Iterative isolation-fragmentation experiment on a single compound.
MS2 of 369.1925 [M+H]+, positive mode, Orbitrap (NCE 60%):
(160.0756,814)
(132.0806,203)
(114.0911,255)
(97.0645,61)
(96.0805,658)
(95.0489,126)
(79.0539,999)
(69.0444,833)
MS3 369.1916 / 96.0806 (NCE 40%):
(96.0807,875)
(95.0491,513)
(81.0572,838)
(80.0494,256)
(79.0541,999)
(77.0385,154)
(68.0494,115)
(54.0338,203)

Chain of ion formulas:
C20H25N4O3+, minus C14H15N3O3 gives C6H10N+
Which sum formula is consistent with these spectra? C20H24N4O3
Propose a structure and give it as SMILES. O=C1CCc2cc(CC(=O)NC3CC(Cn4cccn4)CC3O)ccc2N1
